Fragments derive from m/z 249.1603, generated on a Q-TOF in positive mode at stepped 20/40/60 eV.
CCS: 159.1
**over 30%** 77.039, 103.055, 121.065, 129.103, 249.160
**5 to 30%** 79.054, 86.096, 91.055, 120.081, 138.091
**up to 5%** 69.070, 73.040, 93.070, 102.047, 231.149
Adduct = [M+H]+
Formula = C14H20N2O2
Smiles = O=C(NCCC1CC1)NC(CO)c1ccccc1
Name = 3-(2-cyclopropylethyl)-1-(2-hydroxy-1-phenylethyl)urea
